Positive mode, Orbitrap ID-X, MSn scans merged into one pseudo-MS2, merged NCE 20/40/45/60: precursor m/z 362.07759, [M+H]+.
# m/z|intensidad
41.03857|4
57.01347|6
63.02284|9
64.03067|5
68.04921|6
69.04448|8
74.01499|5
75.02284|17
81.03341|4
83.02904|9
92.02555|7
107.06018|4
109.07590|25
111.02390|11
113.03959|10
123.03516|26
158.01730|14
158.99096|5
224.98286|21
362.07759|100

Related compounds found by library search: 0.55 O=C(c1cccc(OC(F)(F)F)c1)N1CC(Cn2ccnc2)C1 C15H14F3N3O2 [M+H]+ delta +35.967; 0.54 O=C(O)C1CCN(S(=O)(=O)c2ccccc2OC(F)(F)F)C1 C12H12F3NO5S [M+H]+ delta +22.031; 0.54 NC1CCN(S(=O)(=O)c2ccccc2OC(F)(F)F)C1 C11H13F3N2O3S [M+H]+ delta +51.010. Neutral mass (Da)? 361.0708. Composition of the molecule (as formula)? C14H14F3N3O3S. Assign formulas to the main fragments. 224.98286 C7H4F3O3S+; 109.07590 C6H9N2+; 75.02284 C6H3+; 69.04448 C3H5N2+; 63.02284 C5H3+. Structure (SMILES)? O=S(=O)(c1ccccc1OC(F)(F)F)N1CC(Cn2ccnc2)C1. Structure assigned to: 1-({1-[2-(trifluoromethoxy)benzenesulfonyl]azetidin-3-yl}methyl)-1H-imidazole.
